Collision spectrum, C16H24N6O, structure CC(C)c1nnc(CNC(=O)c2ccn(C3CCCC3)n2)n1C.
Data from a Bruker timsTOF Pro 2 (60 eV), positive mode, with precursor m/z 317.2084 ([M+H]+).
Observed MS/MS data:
Peak m/z           Relative intensity Annotation
84.081             8
94.066             7
95.025             100                C4H3N2O+
95.073             3
108.082            3
110.072            6                  C5H8N3+
111.080            7
126.103            12                 C6H12N3+
138.103            11                 C7H12N3+
163.088            4                  C9H11N2O+
181.109            4                  C8H13N4O+
Collision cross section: 184.9
